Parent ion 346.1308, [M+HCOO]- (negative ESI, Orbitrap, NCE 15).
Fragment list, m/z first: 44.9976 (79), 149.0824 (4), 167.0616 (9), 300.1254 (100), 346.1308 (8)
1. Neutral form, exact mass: 301.1339
2. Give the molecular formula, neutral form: C15H16FN5O
3. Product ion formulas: 300.1254 C15H15FN5O-
4. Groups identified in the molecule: urea; benzene ring; aryl fluoride
5. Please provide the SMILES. O=C(NCc1ccc(F)cc1)NC1CN(c2cnccn2)C1
6. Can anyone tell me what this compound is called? 1-[(4-fluorophenyl)methyl]-3-[1-(pyrazin-2-yl)azetidin-3-yl]urea
